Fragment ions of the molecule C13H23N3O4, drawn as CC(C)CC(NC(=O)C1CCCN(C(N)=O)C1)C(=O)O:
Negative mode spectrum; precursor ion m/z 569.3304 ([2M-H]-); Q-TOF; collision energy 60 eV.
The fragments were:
128.1078 | 4
130.0870 | 21
197.1658 | 19
241.1562 | 100
CCS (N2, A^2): 237.4
